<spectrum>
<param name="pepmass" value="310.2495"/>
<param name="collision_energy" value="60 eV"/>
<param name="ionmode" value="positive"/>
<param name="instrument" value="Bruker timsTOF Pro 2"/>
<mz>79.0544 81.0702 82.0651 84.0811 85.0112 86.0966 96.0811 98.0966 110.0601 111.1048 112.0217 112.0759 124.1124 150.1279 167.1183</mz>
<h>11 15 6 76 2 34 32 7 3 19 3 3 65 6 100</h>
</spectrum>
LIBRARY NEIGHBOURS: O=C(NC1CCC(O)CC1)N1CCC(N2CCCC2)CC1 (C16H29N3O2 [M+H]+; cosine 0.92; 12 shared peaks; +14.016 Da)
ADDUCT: [M+H]+
NEUTRAL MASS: 309.2416
FORMULA: C17H31N3O2
SMILES: O=C(NC1CCC(O)CC1)N1CCC(N2CCCCC2)CC1
